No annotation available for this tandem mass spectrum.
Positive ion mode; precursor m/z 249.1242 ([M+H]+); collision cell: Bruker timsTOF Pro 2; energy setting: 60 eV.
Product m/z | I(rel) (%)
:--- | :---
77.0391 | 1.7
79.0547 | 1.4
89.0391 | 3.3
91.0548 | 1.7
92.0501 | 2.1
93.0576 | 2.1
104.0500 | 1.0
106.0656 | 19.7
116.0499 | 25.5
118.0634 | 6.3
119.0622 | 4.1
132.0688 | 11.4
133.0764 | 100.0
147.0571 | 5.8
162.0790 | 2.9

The [M+H]+ assignment implies a neutral mass of 249.1242 - 1.0073 = 248.1169 Da.
Candidates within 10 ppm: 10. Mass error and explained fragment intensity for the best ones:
C10H17FN2O4 -1.3 ppm, 10%
C13H16N2O3 +3.3 ppm, 95%
C11H18F2N2S +4.2 ppm, 15%
C11H13FN6 -6.6 ppm, 91%
C7H17N6O2P +7.5 ppm, 94%
With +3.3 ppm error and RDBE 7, C13H16N2O3 fits the fragments better than the alternatives.
Sub-formulas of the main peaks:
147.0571 C8H7N2O+, loss of C5H10O2
133.0764 C8H9N2+, loss of C5H8O3
132.0688 C8H8N2+, loss of C5H9O3
119.0622 C7H7N2+, loss of C6H10O3
116.0499 C8H6N+, loss of C5H11NO3
106.0656 C7H8N+, loss of C6H9NO3
89.0391 C7H5+, loss of C6H12N2O3
For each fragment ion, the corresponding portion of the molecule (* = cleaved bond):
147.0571 *Nc1ccc2c(c1)CC(=O)N2*
Record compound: methyl 2-[(1-methyl-2-oxo-2,3-dihydro-1H-indol-5-yl)amino]propanoate [C13H16N2O3] COC(=O)C(C)Nc1ccc2c(c1)CC(=O)N2C
Isomers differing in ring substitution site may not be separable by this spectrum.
